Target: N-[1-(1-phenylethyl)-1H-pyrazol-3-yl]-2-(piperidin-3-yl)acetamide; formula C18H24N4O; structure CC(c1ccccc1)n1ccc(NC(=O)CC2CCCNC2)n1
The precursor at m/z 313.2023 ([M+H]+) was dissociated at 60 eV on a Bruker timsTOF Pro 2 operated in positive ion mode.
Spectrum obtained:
126.092 <0.16> "C7H12NO+" / 109.065 <0.03> "C7H9O+" / 108.081 <0.08> "C7H10N+" / 105.070 <1.00> "C8H9+" / 103.055 <0.26> "C8H7+" / 84.056 <0.11> "C3H6N3+" / 83.049 <0.03> "C5H7O+" / 82.065 <0.03> "C5H8N+" / 81.070 <0.03> "C6H9+" / 80.050 <0.06> "C5H6N+" / 79.054 <0.34> "C6H7+" / 77.039 <0.34> "C6H5+"
